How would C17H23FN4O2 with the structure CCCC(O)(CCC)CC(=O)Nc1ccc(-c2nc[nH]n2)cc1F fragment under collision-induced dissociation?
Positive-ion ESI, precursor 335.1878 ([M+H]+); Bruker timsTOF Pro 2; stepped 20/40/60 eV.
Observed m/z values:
Dominant, over 30%: m/z 179.073; 205.053; 221.084; 335.188
Intermediate, 5 to 30%: m/z 108.025; 110.041; 137.052; 152.062; 163.031; 163.054; 176.062; 177.065; 178.042; 203.073; 317.178
Minor, up to 5%: m/z 125.052
CCS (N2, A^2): 190.4
